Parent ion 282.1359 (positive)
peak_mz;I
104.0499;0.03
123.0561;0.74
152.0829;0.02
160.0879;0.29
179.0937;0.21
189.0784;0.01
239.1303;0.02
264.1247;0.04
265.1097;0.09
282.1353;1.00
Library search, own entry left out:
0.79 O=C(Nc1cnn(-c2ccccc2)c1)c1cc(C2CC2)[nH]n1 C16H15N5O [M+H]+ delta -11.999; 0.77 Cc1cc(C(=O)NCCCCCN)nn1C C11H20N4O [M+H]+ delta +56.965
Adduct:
[M+H]+
Neutral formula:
C15H15N5O
Write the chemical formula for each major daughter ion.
265.1097 C15H13N4O+; 160.0879 C9H10N3+; 123.0561 C6H7N2O+
Structure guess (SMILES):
CCc1cc(C(=O)Nc2cnn(-c3ccccc3)c2)[nH]n1
Instrument:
Bruker timsTOF Pro 2
Which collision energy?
20 eV
CCS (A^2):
171.6
